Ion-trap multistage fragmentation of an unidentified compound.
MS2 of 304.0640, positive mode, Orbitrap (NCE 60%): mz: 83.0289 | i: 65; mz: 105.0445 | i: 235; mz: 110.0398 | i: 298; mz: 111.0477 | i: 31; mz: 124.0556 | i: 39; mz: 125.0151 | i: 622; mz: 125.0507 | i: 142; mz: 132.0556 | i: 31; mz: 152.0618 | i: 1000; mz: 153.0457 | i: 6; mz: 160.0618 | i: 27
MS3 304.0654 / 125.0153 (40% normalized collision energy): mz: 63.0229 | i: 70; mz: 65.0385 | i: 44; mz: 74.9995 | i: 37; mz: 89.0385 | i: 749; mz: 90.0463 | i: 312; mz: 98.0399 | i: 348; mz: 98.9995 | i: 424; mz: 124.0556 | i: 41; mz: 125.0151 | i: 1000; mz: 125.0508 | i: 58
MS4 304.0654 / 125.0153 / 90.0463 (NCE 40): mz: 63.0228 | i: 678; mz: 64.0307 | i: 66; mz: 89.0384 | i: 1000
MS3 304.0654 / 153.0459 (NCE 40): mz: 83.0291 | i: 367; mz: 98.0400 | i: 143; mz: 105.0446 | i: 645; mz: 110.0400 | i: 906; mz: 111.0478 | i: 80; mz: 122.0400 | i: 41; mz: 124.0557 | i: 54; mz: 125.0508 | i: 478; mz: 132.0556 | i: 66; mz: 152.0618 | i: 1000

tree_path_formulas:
C15H12ClFN3O+, minus C8H6FN3O gives C7H6Cl+, minus Cl gives C7H6+
{"adduct": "[M+H]+", "formula": "C15H11ClFN3O", "name": "EDJ-MED-c8e7a002-13", "smiles": "c1(F)cccc2[nH]nc(NC(=O)Cc3cccc(Cl)c3)c12"}
